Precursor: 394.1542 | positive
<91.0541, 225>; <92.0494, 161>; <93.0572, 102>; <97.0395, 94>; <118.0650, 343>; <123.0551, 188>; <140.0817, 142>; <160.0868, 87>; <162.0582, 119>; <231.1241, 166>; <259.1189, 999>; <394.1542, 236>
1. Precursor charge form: [M+H]+
2. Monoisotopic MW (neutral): 393.1471
3. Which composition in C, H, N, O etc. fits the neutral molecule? C17H23N5O4S
4. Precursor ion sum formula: C17H24N5O4S+
5. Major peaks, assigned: 259.1189 C13H15N4O2+, 231.1241 C12H15N4O+, 162.0582 C6H12NO2S+, 140.0817 C6H10N3O+, 123.0551 C6H7N2O+, 118.0650 C8H8N+, 93.0572 C6H7N+, 92.0494 C6H6N+
6. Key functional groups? amide, lactam, sulfone, tertiary amine, benzene ring
7. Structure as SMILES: C(=O)(NCCN1CCS(=O)(=O)CC1)C1=NC(C)C(=O)N(c2ccccc2)N1
8. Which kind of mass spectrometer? Orbitrap ID-X, MSn scans merged into one pseudo-MS2
9. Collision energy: merged NCE 20/30/40/60
